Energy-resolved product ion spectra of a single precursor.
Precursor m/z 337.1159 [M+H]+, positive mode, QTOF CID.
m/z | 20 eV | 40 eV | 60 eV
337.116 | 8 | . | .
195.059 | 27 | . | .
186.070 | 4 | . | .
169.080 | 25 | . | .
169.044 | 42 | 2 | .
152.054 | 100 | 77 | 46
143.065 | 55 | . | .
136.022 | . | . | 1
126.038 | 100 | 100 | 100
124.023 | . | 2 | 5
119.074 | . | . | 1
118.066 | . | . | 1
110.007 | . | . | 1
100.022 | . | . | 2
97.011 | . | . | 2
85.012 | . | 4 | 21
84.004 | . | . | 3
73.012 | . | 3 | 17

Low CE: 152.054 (C8H10NS+) most intense. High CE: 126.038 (C6H8NS+) most intense.
Question: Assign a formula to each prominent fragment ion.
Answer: 195.059 C9H11N2OS+; 169.080 C8H13N2S+; 169.044 C7H9N2OS+; 152.054 C8H10NS+; 143.065 C6H11N2S+; 126.038 C6H8NS+
Question: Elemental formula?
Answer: C15H20N4OS2
Question: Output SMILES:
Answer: Cc1cnc(C(C)NC(=O)NC(C)c2csc(C3CC3)n2)s1
